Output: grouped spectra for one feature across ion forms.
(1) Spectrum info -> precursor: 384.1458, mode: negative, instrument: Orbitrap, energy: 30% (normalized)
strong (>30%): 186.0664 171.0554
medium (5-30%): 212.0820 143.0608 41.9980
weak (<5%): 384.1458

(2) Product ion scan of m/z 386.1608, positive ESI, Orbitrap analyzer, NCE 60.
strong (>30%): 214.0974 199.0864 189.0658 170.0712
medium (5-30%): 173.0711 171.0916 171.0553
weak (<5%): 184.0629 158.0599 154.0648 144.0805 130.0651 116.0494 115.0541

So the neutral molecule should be 385.1531 from 384.1458 as [M-H]-; 385.1535 from 386.1608 as [M+H]+.
- Formula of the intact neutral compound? C22H19N5O2
- Major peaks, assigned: from the [M+H]+ precursor, 214.0974 C12H12N3O+; 199.0864 C12H11N2O+; 171.0916 C11H11N2+; 171.0553 C10H7N2O+; 170.0712 C10H8N3+
- Structure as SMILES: O=C(NCCn1nc(-c2ccccc2)ccc1=O)c1cc(-c2ccccc2)n[nH]1
